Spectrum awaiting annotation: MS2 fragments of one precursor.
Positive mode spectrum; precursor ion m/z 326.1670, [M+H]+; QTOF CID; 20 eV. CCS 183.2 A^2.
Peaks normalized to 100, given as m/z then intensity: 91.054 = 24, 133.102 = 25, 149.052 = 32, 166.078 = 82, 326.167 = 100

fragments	166.078 C8H9FN3+, 149.052 C8H6FN2+, 133.102 C10H13+, 91.054 C7H7+
formula	C19H20FN3O
rdbe	11
smiles	c1cccc(C(CCC)C(=O)NCc2nc3cc(F)ccc3[nH]2)c1
name	N-[(5-fluoro-1H-1,3-benzodiazol-2-yl)methyl]-2-phenylpentanamide
